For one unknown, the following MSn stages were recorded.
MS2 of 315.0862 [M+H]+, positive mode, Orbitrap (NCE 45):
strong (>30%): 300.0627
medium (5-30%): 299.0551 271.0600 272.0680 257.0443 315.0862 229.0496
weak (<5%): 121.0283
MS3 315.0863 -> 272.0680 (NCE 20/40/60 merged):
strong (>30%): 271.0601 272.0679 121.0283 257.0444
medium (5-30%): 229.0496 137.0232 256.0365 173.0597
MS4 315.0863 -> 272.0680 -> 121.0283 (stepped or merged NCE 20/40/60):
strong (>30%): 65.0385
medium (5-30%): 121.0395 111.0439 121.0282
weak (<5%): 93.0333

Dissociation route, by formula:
C17H15O6+ -(C2H3O)-> C15H12O5+
What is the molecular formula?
C17H14O6
Annotation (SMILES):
COc1cc(O)c2c(=O)c(OC)c(-c3ccc(O)cc3)oc2c1
Identity:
Kumatakenin
